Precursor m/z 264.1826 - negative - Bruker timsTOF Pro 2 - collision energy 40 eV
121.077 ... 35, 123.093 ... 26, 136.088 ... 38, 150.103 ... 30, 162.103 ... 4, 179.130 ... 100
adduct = [M-H]-
neutral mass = 265.1903
candidate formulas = C13H23N5O (-1.4 ppm), C12H27NO5 (+3.6 ppm), C10H24FN5O2 (-5.8 ppm), C11H28N3O2P (-7.7 ppm), C13H28FNOS (+8.7 ppm); 6 CHNOPSFCl formulas within 10 ppm
formula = C13H23N5O
fragments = 179.130 C9H15N4-; 162.103 C9H12N3-; 150.103 C8H12N3-; 136.088 C7H10N3-; 123.093 C7H11N2-; 121.077 C7H9N2-
smiles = CC(C)NC(=O)NCCNc1ccnc(C(C)C)n1
